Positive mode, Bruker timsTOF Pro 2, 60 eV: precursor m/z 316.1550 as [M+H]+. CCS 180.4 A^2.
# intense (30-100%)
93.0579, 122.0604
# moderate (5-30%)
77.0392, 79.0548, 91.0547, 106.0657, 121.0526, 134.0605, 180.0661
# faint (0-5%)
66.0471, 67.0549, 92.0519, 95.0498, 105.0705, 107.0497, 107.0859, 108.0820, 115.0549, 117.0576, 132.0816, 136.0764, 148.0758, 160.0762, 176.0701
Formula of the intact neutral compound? C18H21NO4
Give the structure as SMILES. C(=O)(O)COc1ccc(NC(=O)C2CC3C=CC2CC3)c(C)c1
